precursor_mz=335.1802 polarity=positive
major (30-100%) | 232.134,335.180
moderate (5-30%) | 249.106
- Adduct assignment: [M+H]+
- Formula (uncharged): C18H26N2O2S
- Note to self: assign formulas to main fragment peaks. 249.106 C13H17N2OS+, 232.134 C14H18NO2+
- Which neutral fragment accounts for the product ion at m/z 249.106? C5H10O
- Degrees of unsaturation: 7
- Write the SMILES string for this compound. C1CN(C(=O)c2cccc(NCCC3CCCO3)c2C)CCS1
- MS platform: Bruker timsTOF Pro 2
- Energy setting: 20 eV
